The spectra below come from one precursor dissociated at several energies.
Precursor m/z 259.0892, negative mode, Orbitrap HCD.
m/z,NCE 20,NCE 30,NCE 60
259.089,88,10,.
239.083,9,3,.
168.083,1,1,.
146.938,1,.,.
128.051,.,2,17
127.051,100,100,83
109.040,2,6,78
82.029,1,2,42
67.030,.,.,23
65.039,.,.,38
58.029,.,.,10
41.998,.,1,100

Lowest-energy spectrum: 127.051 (C5H7N2O2-) on top. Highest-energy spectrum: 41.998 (CNO-) on top.
{"adduct": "[M-H]-", "fragments": "128.051 C6H7FNO-; 127.051 C5H7N2O2-; 109.040 C5H5N2O-; 82.029 C4H4NO-; 67.030 C3H3N2-; 65.039 C5H5-; 41.998 CNO-", "formula": "C11H14F2N2O3", "smiles": "O=C1CCC(NC(=O)C2CCC(F)(F)C2)C(=O)N1"}
